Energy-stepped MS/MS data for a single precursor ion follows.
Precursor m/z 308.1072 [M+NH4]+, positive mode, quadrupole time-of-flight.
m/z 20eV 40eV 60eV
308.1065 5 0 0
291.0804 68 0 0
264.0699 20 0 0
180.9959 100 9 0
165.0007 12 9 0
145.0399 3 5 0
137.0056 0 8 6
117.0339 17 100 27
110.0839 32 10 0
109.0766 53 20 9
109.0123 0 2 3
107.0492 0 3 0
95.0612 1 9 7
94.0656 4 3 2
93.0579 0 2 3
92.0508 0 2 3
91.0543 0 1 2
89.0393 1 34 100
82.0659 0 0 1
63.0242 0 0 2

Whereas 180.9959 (C8H5O3S+) is the most intense fragment under gentle conditions, 89.0393 (C7H5+) prevails under harsh ones.
{"fragments": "291.0804 C14H15N2O3S+; 264.0699 C13H14NO3S+; 180.9959 C8H5O3S+; 165.0007 C8H5O2S+; 117.0339 C8H5O+; 110.0839 C6H10N2+; 109.0766 C6H9N2+; 89.0393 C7H5+", "formula": "C14H14N2O3S", "smiles": "CC1(C)CC1(C#N)NS(=O)(=O)c1cccc2ccoc12"}
